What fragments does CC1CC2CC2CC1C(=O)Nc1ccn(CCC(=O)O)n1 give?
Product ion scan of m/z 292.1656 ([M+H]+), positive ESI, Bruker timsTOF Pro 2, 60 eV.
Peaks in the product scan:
strong (>30%): 96.056 [C4H6N3+] 84.056 [C3H6N3+]
medium (5-30%): 122.036 [C5H4N3O+] 120.056 [C6H6N3+] 110.035 [C4H4N3O+] 109.102 [C8H13+] 91.055 [C7H7+] 82.040 [C3H4N3+] 81.070 [C6H9+] 79.055 [C6H7+] 77.040 [C6H5+]
weak (<5%): 94.041 [C4H4N3+]
Ion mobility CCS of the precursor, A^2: 172.4
